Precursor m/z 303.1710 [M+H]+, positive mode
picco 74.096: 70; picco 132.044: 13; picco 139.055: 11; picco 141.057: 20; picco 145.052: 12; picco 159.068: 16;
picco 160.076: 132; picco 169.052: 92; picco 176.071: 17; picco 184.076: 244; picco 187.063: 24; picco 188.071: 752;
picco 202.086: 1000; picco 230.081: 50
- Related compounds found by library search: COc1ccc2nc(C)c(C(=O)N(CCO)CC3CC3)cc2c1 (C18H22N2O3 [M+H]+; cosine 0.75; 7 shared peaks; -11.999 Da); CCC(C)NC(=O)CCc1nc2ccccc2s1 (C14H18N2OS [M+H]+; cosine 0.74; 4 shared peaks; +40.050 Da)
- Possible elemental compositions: C17H22N2O3 (+2.3 ppm), C15H24F2N2S (+3.0 ppm), C16H27ClO3 (-3.8 ppm); 11 CHNOPSFCl formulas within 5 ppm
- Top-ranked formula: C17H22N2O3
- What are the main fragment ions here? 202.086 C12H12NO2+, 188.071 C11H10NO2+, 184.076 C12H10NO+
- Please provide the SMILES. CCCN(C)C(=O)CCc1cc2cc(OC)ccc2[nH]c1=O
- Structure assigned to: 3-(2-hydroxy-6-methoxyquinolin-3-yl)-N-methyl-N-propylpropanamide
- Which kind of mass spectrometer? Orbitrap ID-X
- Which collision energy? NCE 60
